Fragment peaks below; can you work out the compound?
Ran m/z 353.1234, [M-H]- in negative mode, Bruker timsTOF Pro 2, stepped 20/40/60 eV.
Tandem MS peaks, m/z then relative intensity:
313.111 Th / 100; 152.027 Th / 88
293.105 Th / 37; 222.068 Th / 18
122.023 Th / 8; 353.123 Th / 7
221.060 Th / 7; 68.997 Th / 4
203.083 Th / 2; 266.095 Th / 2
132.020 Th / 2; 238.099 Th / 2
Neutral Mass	354.1304
Precursor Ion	C16H16F3N4O2-
Fragments	313.111 C16H14FN4O2-, 293.105 C16H13N4O2-, 152.027 C6H3FN3O-
Formula	C16H17F3N4O2
Rdbe	9
Groups	amide, benzene ring, pyrazole, trifluoromethyl
Smiles	c1c(C(=O)NCC)ccc(C)c1NC(=O)c1ccnn1CC(F)(F)F
Name	N-[5-(ethylcarbamoyl)-2-methylphenyl]-1-(2,2,2-trifluoroethyl)-1H-pyrazole-5-carboxamide
